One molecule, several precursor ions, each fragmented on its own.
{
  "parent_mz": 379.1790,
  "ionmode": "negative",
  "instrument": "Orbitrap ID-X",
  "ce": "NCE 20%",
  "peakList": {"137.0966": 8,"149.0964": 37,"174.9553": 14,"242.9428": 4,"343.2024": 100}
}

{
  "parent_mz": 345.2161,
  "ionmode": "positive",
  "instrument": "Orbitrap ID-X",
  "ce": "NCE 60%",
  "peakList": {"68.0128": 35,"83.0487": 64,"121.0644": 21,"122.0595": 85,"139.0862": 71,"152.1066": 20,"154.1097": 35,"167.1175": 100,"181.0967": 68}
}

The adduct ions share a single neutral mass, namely 344.2096 from 379.1790 as [M+Cl]-, 344.2088 from 345.2161 as [M+H]+.
Q: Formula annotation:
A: C20H28N2O3
Q: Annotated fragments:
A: from the [M+Cl]- precursor, 343.2024 C20H27N2O3-, 137.0966 C9H13O-
Q: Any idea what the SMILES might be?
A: CC1(C)CC(=O)CC(=NNC(=O)COc2cc(C)ccc2C(C)C)C1
